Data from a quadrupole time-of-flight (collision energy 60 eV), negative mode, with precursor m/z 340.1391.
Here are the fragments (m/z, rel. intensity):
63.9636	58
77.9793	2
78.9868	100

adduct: [M-H]-
formula: C17H24FNO3S
precursor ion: C17H23FNO3S-
fragments: 78.9868 CH3O2S-, 63.9636 O2S-
smiles: CC(C)(CNC(=O)CS(=O)(=O)C1CCCC1)c1cccc(F)c1
